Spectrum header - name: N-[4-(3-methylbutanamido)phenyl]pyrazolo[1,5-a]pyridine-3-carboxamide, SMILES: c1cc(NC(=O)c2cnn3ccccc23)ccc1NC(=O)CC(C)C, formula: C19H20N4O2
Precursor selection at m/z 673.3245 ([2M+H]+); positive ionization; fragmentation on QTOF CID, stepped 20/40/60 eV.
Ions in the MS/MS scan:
119.0612,3[C7H7N2+] 145.0405,24[C8H5N2O+] 337.1660,100[C19H21N4O2+]
